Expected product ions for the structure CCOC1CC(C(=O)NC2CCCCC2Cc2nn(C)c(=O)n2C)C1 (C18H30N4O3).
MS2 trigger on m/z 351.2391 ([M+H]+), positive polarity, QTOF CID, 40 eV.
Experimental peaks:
ABUNDANT [>30%]: 208.1457 / 126.0670 | LESS ABUNDANT [5-30%]: 99.0448 / 98.0607 / 128.0831 | LOW ABUNDANCE [<5%]: 81.0706 / 225.1713 / 140.0830
